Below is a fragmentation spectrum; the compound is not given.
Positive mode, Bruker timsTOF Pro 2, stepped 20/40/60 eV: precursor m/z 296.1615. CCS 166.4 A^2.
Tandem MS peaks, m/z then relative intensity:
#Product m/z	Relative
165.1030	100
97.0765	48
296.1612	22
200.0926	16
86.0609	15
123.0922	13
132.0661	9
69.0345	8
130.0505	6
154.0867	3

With [M+H]+ as the ion type, we get M = 296.1615 - 1.0073 = 295.1542.
Only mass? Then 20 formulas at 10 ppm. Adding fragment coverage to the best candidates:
C14H21N3O4 +3.4 ppm, 100%
C12H18FN7O -5.0 ppm, 85%
C8H22N7O3P +6.9 ppm, 100%
Candidate C14H21N3O4 preferred (+3.4 ppm, RDBE 6); candidates such as C8H22N7O3P achieve the same coverage only with more heteroatom kinds.
Fragment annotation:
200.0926 C9H14NO4+, loss of C5H8N2
165.1030 C9H13N2O+, loss of C5H9NO3
132.0661 C5H10NO3+, loss of C9H12N2O
123.0922 C7H11N2+, loss of C7H11NO4
97.0765 C5H9N2+, loss of C9H13NO4
86.0609 C4H8NO+, loss of C10H14N2O3
69.0345 C4H5O+, loss of C10H17N3O3
For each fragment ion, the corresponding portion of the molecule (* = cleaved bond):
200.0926 *C(C)CC(=O)N1CCOC(C(=O)O)C1
165.1030 *C(=O)CC(C)n1nc(C)cc1C
132.0661 *N1CCOC(C(=O)O)C1
123.0922 *C(C)n1nc(C)cc1C
Matched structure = 4-[3-(3,5-dimethyl-1H-pyrazol-1-yl)butanoyl]morpholine-2-carboxylic acid, C14H21N3O4, Cc1cc(C)n(C(C)CC(=O)N2CCOC(C(=O)O)C2)n1
